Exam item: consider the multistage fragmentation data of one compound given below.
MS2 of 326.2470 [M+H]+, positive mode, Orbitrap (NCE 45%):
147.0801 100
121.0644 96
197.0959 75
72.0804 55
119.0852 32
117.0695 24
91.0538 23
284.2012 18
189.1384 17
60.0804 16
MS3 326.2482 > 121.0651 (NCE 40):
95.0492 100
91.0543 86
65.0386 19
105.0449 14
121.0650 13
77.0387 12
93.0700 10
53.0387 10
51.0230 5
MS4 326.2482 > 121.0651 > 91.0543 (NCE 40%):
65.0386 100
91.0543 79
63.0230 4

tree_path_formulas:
C22H32NO+ -(C14H23N)-> C8H9O+ -(CH2O)-> C7H7+
Neutral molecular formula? C22H31NO
Compound: tolterodine
Deduced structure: Cc1ccc(O)c(C(CCN(C(C)C)C(C)C)c2ccccc2)c1
